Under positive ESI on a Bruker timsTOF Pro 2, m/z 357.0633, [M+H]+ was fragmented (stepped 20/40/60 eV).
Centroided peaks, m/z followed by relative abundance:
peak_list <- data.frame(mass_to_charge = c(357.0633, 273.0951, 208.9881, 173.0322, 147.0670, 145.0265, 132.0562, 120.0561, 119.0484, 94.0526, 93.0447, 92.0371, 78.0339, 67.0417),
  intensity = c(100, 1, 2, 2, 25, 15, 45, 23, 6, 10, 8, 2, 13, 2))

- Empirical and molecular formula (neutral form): C14H11F3N4O2S
- Give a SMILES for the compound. O=S(=O)(NCc1nnc2ccccn12)c1ccc(C(F)(F)F)cc1
